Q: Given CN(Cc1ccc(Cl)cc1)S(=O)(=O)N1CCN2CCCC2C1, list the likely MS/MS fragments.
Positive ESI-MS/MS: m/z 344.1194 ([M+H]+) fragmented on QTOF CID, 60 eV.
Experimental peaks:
125.1078 7
125.0157 100
123.0919 17
98.9996 8
97.0759 6
96.0809 12
95.0606 8
90.0458 6
89.0385 19
84.0810 22
82.0650 11
